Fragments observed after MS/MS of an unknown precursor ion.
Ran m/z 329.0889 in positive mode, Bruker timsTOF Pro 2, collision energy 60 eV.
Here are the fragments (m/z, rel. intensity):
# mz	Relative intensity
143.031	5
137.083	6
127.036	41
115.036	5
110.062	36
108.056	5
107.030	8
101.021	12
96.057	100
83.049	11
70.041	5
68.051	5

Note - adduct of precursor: [M+H]+
Neutral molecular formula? C13H14F2N4O2S
Calculate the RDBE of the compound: 8
Key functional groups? sulfonamide, benzene ring, pyrrolidine, aryl fluoride
Annotation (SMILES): c1(F)cc(C)c(F)cc1S(=O)(=O)N1CCC(c2nnc[nH]2)C1
